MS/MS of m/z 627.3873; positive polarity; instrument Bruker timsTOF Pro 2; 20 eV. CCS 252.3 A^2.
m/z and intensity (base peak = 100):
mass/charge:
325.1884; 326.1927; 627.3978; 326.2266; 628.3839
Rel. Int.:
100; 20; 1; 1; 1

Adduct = [2M+Na]+
Formula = C18H26N2O2
Fragments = 325.1884 C18H26N2NaO2+
